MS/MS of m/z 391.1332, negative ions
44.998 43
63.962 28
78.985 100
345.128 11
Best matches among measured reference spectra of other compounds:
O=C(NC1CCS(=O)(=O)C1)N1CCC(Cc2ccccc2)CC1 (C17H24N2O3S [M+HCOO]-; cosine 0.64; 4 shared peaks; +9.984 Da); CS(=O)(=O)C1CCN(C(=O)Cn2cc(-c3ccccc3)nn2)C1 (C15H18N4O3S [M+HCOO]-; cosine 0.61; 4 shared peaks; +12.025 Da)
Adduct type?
[M+HCOO]-
Molecular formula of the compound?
C18H22N2O3S
Which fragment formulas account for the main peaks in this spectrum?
345.128 C18H21N2O3S-; 78.985 CH3O2S-; 63.962 O2S-
Structural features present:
amide; sulfonamide; benzene ring
What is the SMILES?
Cc1ccc(CNC(=O)CN(Cc2ccccc2)S(C)(=O)=O)cc1
Which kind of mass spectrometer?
Orbitrap ID-X
Which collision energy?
NCE 15/20/60 merged
